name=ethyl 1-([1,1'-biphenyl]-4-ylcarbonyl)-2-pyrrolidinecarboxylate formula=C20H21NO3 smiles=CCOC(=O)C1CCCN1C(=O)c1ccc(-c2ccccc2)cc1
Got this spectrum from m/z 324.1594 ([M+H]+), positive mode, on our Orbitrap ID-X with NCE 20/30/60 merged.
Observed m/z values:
152.062 (114, C12H8+), 153.070 (389, C12H9+), 171.080 (29), 181.065 (999, C13H9O+), 250.123 (94, C17H16NO+), 278.118 (25, C18H16NO2+), 324.159 (41, C20H22NO3+)
